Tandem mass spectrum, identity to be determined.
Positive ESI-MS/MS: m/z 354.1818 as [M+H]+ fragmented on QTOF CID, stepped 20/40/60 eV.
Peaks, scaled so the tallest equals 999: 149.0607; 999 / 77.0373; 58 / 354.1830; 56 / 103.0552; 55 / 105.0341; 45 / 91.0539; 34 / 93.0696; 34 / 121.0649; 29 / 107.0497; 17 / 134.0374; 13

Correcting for [M+H]+, the parent compound comes out at 354.1818 - 1.0073 = 353.1745 Da.
Candidates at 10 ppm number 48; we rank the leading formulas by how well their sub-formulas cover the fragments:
C13H23N9OS -0.3 ppm, 100%
C17H24FN3O4 -1.6 ppm, 100%
C20H23N3O3 +1.6 ppm, 100%
C10H21F2N9O3 +2.8 ppm, 100%
Tied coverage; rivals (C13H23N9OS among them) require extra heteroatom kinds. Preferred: C20H23N3O3, +1.6 ppm, RDBE 11.
The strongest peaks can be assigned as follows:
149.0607 C9H9O2+, loss of C11H15N3O
105.0341 C7H5O+, loss of C13H19N3O2
103.0552 C8H7+, loss of C12H17N3O3
93.0696 C7H9+, loss of C13H15N3O3
91.0539 C7H7+, loss of C13H17N3O3; benzyl/tropylium
77.0373 C6H5+, loss of C14H19N3O3; phenyl
Solution: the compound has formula C20H23N3O3 and SMILES CN1C(=O)CC(CNCc2cccc3c2OCCO3)C1c1cccnc1.
Closely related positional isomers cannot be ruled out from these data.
